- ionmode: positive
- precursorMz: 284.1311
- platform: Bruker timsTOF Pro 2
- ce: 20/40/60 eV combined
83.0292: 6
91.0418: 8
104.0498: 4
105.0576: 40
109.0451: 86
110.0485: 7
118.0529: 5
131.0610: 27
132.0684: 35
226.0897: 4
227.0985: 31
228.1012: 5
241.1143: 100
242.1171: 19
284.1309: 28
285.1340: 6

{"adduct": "[M+H]+", "formula": "C15H14FN5", "smiles": "Fc1ccccc1CNc1cccc(-c2nnnn2C)c1"}
